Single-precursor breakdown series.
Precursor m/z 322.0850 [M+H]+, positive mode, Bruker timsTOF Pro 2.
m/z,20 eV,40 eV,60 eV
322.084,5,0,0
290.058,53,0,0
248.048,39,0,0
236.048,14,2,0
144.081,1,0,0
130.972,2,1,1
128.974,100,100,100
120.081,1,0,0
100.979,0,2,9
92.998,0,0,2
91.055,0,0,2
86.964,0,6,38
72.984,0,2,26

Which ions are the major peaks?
290.058 C15H13ClNO3+; 248.048 C13H11ClNO2+; 236.048 C12H11ClNO2+; 128.974 C5H2ClO2+; 72.984 C3H2Cl+
What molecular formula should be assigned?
C16H16ClNO4
Suggested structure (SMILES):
COC(=O)CCN(C(=O)c1ccoc1Cl)c1ccccc1C
Common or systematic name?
methyl 3-[1-(2-chlorofuran-3-yl)-N-(2-methylphenyl)formamido]propanoate
